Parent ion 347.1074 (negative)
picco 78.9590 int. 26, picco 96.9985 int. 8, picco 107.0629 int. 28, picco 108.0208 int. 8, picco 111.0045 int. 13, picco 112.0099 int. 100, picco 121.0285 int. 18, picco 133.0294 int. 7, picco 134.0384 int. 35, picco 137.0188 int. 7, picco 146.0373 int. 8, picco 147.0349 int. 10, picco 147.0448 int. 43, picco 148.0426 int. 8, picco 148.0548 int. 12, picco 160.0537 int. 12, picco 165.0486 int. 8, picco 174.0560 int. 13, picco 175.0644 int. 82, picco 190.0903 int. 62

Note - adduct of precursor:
[M-H]-
Which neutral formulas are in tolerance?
C17H20N2O4S (+0.9 ppm), C16H22ClFO5 (+2.0 ppm), C10H17FN8O3S (+5.3 ppm), C19H18F2O4 (-7.6 ppm), C12H24ClF2N2O3P (-9.9 ppm); 90 CHNOPSFCl formulas within 10 ppm
Top-ranked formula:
C17H20N2O4S
Note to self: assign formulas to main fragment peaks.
175.0644 C10H9NO2-; 165.0486 C8H9N2S-; 160.0537 C10H8O2-; 147.0448 C9H7O2-; 146.0373 C9H6O2-; 134.0384 C8H6O2-; 121.0285 C7H5O2-; 112.0099 C4H4N2S-
Please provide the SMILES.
COc1ccc(C2CCCN2Cc2nc(C(=O)O)cs2)c(OC)c1
Instrument:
Bruker timsTOF Pro 2
CE:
60 eV
Collision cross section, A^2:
177.8
